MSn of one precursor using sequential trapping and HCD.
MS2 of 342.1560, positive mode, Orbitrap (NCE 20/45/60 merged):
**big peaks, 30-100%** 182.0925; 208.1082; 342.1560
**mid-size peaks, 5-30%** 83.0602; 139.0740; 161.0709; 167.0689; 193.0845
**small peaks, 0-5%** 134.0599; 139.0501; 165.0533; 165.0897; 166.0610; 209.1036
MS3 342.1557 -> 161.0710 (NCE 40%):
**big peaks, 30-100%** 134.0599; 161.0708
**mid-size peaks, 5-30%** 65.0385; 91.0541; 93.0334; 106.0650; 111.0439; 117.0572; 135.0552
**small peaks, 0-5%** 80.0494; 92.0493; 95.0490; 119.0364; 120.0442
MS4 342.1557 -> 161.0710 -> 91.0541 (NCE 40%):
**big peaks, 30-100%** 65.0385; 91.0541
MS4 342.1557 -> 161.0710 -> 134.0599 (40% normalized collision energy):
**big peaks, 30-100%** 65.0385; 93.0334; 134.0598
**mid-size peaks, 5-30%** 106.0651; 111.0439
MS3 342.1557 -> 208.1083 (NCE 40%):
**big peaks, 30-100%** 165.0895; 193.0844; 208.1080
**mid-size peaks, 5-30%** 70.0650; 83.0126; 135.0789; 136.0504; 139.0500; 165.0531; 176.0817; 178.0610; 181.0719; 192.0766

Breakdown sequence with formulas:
C17H20N5O3+ -(C8H11N3O2)-> C9H9N2O+ -(CHN)-> C8H8NO+
C17H20N5O3+ -(C7H6N2O)-> C10H14N3O2+
Which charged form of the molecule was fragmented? [M+H]+. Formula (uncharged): C17H19N5O3. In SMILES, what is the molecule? COc1cc(OC)nc(N2CCN(c3nc4ccccc4o3)CC2)n1.
